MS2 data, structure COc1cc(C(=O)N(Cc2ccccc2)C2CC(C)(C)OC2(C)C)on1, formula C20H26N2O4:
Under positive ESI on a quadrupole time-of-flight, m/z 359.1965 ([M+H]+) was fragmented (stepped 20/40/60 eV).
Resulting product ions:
strong (>30%): 359.197 [C20H27N2O4+] 91.055 [C7H7+]
medium (5-30%): 341.187 [C20H25N2O3+] 251.140 [C13H19N2O3+] 195.077 [C9H11N2O3+] 126.019 [C5H4NO3+] 109.102 [C8H13+]
weak (<5%): 233.093 [C12H13N2O3+]
Collision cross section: 184.4
